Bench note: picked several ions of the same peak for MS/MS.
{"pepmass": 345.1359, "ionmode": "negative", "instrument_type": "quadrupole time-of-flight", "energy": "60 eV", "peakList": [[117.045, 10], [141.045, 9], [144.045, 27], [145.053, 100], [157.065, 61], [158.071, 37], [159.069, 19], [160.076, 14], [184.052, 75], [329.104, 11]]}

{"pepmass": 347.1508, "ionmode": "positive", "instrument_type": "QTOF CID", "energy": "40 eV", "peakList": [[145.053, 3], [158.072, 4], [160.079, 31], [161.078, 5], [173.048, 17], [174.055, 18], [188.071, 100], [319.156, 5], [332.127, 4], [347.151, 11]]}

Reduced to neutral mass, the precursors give 346.1432 from 345.1359 as [M-H]-; 346.1435 from 347.1508 as [M+H]+.
Question: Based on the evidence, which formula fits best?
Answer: C20H18N4O2
Question: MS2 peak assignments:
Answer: from the [M+H]+ precursor, 332.127 C19H16N4O2+, 319.156 C19H19N4O+, 188.071 C11H10NO2+, 174.055 C10H8NO2+, 158.072 C9H8N3+
Question: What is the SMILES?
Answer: CC1(C)C(=O)Nc2ccc(C(=O)Nc3ccc(-c4c[nH]cn4)cc3)cc21
